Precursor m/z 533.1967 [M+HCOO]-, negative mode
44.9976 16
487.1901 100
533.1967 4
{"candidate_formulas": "C21H29ClN10S (-0.2 ppm), C23H32ClF3N4S (-0.7 ppm), C25H33Cl2F3N2 (+2.5 ppm), C26H25FN6O3 (+2.6 ppm), C21H32N2O11 (-4.3 ppm); 148 CHNOPSFCl formulas within 5 ppm", "formula": "C26H25FN6O3", "fragments": "487.1901 C26H24FN6O3-", "rdbe": "17", "groups": "amide, methoxy, benzene ring, pyrazole, aryl fluoride", "smiles": "COc1ccc(C(C)NC(=O)CCc2nnc3c4cc(-c5ccc(F)cc5)nn4ccn23)cc1OC", "instrument": "Orbitrap ID-X", "collision_energy": "NCE 15%"}
